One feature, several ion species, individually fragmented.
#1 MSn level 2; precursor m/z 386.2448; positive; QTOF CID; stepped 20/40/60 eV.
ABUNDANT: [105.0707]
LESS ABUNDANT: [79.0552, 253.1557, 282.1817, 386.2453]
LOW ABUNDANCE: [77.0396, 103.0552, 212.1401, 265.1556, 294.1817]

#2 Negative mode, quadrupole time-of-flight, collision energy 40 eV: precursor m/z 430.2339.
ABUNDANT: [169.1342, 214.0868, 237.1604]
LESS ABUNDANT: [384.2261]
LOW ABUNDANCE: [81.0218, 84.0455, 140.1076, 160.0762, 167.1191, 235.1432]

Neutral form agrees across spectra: 385.2375 from 386.2448 as [M+H]+, 385.2357 from 430.2339 as [M+HCOO]-.
formula	C22H31N3O3
fragments	from the [M+HCOO]- precursor, 384.2261 C22H30N3O3-; 237.1604 C13H21N2O2-; 214.0868 C13H12NO2-; 169.1342 C9H17N2O-; 167.1191 C9H15N2O-
smiles	Cc1ccc(CN2CC(C(=O)N3CCC(NC(=O)C(C)C)CC3)CC2=O)cc1
